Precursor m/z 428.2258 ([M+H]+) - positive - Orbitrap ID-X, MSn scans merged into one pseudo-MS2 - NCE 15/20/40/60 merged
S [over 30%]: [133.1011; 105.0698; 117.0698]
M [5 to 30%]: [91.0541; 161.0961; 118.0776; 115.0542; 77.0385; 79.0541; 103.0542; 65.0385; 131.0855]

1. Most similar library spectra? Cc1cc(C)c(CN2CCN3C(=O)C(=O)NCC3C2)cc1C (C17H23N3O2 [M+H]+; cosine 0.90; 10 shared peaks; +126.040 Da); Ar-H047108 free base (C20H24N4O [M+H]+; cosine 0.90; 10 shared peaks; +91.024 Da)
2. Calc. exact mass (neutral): 427.2181
3. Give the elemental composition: C25H33NO3S
4. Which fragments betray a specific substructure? 91.0541 = benzyl/tropylium; 77.0385 = phenyl
5. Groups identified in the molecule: amide, sulfone, benzene ring
6. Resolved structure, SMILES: CC(C)c1ccc(CN(C(=O)c2ccc(C(C)(C)C)cc2)C2CCS(=O)(=O)C2)cc1
